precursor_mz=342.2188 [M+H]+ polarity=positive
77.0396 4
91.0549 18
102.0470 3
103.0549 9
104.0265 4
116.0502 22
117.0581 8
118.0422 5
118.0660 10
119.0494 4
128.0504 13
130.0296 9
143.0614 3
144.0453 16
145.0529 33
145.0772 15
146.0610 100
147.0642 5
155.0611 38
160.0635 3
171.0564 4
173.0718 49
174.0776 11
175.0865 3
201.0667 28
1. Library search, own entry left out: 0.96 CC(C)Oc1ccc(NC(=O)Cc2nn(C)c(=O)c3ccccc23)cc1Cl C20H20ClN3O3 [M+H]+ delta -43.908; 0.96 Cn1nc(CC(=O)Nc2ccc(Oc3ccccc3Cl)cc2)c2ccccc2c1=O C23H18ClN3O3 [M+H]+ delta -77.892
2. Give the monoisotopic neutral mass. 341.2103
3. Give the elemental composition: C20H27N3O2
4. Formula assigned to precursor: C20H28N3O2+
5. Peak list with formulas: 201.0667 C11H9N2O2+, 173.0718 C10H9N2O+, 155.0611 C10H7N2+
6. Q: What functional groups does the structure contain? amide, benzene ring, long alkyl chain
7. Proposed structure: CN(C(=O)Cc1nn(C)c(=O)c2ccccc12)C1CCCCCCC1
8. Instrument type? Bruker timsTOF Pro 2
9. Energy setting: 60 eV
